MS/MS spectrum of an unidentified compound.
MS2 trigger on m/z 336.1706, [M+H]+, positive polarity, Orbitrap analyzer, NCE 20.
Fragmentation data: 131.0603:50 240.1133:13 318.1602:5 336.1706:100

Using [M+H]+, the arithmetic 336.1706 - 1.0073 gives 335.1633 Da for M.
Exam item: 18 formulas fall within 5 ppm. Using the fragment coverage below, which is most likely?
C20H21N3O2 -0.2 ppm, 100%
C15H22ClN7 +2.4 ppm, 92%
C13H18FN9O +4.4 ppm, 92%
Flag: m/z 318.1602 has no C15H22ClN7-derived formula; C20H21N3O2 gives C20H20N3O+.
C20H21N3O2 (-0.2 ppm, RDBE 12) gives the best fit to the product ions.
Can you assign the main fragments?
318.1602 C20H20N3O+, loss of water (H2O)
240.1133 C14H14N3O+, loss of C6H8O
131.0603 C8H7N2+, loss of C12H15NO2
Give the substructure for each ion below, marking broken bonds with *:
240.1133 *Nc1cccc(OCc2cn3ccccc3n2)c1
131.0603 *Cc1cn2ccccc2n1
The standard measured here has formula C20H21N3O2 and structure O=C(Nc1cccc(OCc2cn3ccccc3n2)c1)C1CCCC1.
